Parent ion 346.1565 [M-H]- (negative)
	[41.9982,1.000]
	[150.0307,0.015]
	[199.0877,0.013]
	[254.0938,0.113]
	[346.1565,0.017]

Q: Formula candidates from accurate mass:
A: C14H21N9S (-0.8 ppm), C21H21N3O2 (+1.2 ppm), C11H27F2N5OS2 (+3.7 ppm); 27 CHNOPSFCl formulas within 5 ppm
Q: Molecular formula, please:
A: C21H21N3O2
Q: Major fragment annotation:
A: 254.0938 C14H12N3O2-, 41.9982 CNO-
Q: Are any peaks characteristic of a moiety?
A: 41.9982 = cyanate
Q: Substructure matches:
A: lactam; urea; benzene ring
Q: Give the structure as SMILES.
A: Cc1ccccc1C1NC(=O)NC2=C1C(=O)N(CCc1ccccc1)C2
Q: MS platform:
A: Orbitrap ID-X
Q: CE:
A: 45% (normalized)
